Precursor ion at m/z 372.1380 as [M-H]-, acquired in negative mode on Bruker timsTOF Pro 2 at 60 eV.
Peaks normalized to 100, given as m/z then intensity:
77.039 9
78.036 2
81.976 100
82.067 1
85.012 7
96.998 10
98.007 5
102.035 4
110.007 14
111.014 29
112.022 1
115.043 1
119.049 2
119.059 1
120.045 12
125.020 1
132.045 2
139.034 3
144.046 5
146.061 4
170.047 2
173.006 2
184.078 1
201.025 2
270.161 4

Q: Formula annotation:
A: C19H23N3O3S
Q: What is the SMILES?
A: Cc1ncsc1CN(C)CC1CCN(C(=O)c2cccc(C(=O)O)c2)C1
Q: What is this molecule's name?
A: 3-[3-({methyl[(4-methyl-1,3-thiazol-5-yl)methyl]amino}methyl)pyrrolidine-1-carbonyl]benzoic acid
